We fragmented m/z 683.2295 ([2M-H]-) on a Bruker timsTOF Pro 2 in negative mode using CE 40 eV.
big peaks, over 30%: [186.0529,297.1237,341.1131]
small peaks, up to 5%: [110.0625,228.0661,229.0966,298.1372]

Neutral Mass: 342.1191
Formula: C16H17F3N2O3
Smiles: O=C(O)C1(C(=O)N2CCN(c3ccc(C(F)(F)F)cc3)CC2)CC1
